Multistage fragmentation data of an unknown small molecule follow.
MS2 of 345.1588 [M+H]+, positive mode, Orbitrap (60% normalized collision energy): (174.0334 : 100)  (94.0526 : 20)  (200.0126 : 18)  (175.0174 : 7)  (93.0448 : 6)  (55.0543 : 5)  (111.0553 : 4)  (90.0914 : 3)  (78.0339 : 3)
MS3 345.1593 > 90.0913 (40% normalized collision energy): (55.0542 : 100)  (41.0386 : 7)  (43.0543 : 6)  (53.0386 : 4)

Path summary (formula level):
C14H25N4O4S+ -(C10H13N3O3S)-> C4H12NO+
{"formula": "C14H24N4O4S", "smiles": "CCC(CO)NC(=O)Nc1ccc(S(=O)(=O)NC(C)(C)C)cn1"}
